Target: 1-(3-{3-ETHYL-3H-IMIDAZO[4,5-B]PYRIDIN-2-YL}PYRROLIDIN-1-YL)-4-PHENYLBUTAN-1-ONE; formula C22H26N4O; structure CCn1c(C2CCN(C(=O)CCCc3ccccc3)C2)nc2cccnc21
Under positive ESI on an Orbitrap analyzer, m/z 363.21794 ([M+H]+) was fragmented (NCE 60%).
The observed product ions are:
strong (>30%): 91.05384 [C7H7+] 129.06953 [C10H9+] 148.08658 [C8H10N3+] 160.08664 [C9H10N3+] 188.11797 [C11H14N3+] 217.14470 [C12H17N4+]
medium (5-30%): 44.04929 [C2H6N+] 70.06478 [C4H8N+] 98.09612 [C6H12N+] 120.05535 [C6H6N3+] 147.08012 [C10H11O+] 158.07101 [C9H8N3+] 174.10204 [C10H12N3+] 186.10233 [C11H12N3+]
weak (<5%): 198.12721 [C14H16N+]
